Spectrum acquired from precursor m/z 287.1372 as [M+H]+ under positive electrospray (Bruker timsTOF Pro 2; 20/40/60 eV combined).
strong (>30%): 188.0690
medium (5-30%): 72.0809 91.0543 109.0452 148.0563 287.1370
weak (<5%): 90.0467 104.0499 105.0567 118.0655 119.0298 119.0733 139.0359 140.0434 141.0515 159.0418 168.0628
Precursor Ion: C14H18F3N2O+
Diagnostic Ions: 91.0543 = benzyl/tropylium
Formula: C14H17F3N2O
Groups: amide, aniline nitrogen, benzene ring, trifluoromethyl
Smiles: CN(C(=O)CNc1cccc(CC(F)(F)F)c1)C1CC1
